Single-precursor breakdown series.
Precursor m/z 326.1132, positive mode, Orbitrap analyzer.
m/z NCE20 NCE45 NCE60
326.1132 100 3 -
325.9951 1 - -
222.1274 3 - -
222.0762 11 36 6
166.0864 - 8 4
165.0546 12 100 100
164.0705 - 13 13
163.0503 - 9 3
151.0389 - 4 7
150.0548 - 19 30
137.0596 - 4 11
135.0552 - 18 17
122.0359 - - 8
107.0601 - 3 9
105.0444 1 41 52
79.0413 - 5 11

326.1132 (C17H16N3O4+) is most intense at low collision energy but is overtaken by 165.0546 (C9H9O3+) at high collision energy.
1. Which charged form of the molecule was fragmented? [M+H]+
2. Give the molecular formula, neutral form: C17H15N3O4
3. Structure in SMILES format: O(C)c1cc(OC)ccc1C(=O)Nc1cc(-c2cccnc2)no1
4. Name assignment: 2,4-DIMETHOXY-N-[3-(PYRIDIN-3-YL)-1,2-OXAZOL-5-YL]BENZAMIDE
